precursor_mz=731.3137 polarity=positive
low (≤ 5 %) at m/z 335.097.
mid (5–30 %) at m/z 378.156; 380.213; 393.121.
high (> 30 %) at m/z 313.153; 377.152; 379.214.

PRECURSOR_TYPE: [2M+Na]+
Molecular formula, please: C17H26N2O4S
Fragmentation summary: 313.153 C16H22N2NaO3+
Structure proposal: CCc1ccc(C2COCCN2C(=O)NCC2(S(C)=O)CCC2)o1
Which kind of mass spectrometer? Bruker timsTOF Pro 2
CE: 40 eV
Collision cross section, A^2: 262.0
